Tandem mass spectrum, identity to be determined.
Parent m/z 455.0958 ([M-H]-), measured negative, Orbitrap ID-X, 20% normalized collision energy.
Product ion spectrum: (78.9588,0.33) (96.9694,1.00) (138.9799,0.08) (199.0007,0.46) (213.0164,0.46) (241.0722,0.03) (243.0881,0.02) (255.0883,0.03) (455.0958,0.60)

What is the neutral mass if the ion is [M-H]-? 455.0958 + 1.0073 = 456.1031 Da.
At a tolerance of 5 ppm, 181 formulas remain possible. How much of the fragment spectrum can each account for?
C16H25O13P -0.4 ppm, 100%
C12H21F4N4O8P -0.5 ppm, 100%
C17H25ClO12 -0.8 ppm, 100%
C17H21N4O9P -3.4 ppm, 100%
Tie-break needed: C17H21N4O9P = C16H25O13P on fragment coverage. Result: C17H21N4O9P (-3.4 ppm, RDBE 10).
Peak-by-peak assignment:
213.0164 C5H10O7P-, loss of C12H10N4O2
199.0007 C4H8O7P-, loss of C13H12N4O2
138.9799 C2H4O5P-, loss of C15H16N4O4
96.9694 H2O4P-, loss of C17H18N4O5; dihydrogen phosphate
78.9588 O3P-, loss of C17H20N4O6; metaphosphate
These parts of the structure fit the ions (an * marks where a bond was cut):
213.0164 *CC(O)C(O)C(O)COP(=O)(O)O
199.0007 *C(O)C(O)C(O)COP(=O)(O)O
138.9799 *C(O)COP(=O)(O)O
96.9694 *OP(=O)(O)O
Predicted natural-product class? Alkaloids / Pseudoalkaloids
Name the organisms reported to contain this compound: Homo sapiens
Identified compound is flavin mononucleotide; C17H21N4O9P; Cc1cc2nc3c(=O)[nH]c(=O)nc-3n(CC(O)C(O)C(O)COP(=O)(O)O)c2cc1C
